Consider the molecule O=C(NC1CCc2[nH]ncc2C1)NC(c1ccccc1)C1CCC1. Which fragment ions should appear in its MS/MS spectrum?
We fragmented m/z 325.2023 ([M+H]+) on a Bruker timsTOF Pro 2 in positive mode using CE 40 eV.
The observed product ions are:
91.055|100.0 "C7H7+"
121.077|38.9 "C7H9N2+"
145.102|5.5 "C11H13+"
164.083|3.4 "C8H10N3O+"
94.066|3.0 "C6H8N+"
117.071|2.9 "C9H9+"
138.104|2.1 "C7H12N3+"
